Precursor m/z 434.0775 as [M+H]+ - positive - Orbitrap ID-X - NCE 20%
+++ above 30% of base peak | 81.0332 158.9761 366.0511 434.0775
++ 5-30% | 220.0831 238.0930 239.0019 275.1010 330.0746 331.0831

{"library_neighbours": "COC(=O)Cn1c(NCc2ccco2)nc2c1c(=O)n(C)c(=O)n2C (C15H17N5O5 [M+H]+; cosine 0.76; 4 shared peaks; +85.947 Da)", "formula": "C19H17Cl2N5O3", "precursor_ion": "C19H18Cl2N5O3+", "smiles": "Cn1c(=O)c2c(nc(NCc3ccco3)n2Cc2ccc(Cl)cc2Cl)n(C)c1=O"}
